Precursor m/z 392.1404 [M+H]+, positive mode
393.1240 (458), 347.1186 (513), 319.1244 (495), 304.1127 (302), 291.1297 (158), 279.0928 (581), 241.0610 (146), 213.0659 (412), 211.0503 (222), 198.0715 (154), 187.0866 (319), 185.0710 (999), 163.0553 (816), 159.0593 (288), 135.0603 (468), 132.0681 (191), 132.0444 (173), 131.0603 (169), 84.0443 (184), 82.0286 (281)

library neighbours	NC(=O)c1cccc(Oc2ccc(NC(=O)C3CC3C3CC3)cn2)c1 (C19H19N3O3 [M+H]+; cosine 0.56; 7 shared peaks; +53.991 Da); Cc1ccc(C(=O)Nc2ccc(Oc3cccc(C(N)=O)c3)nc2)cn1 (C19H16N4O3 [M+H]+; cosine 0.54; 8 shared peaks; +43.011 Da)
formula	C22H18FN3O3
fragments	347.1186 C21H16FN2O2+, 319.1244 C20H16FN2O+, 185.0710 C11H9N2O+, 163.0553 C10H8FO+, 135.0603 C9H8F+
neutral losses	CH3NO (formamide (or NH3 + CO)) to 347.1186
smiles	NC(=O)c1cccc(Oc2ccc(NC(=O)C3CC3c3ccc(F)cc3)cn2)c1
instrument	Orbitrap ID-X
collision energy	NCE 45
